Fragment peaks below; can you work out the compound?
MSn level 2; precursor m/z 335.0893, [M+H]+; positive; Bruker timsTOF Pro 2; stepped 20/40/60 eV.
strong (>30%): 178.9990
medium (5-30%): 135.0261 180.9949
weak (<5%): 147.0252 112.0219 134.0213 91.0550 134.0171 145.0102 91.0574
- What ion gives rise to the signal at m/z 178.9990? C9H7S2+
- Formula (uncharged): C16H18N2O2S2
- What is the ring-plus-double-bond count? 9
- SMILES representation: s1cccc1C(NC(=O)NC1CC2CCC1O2)c1cccs1
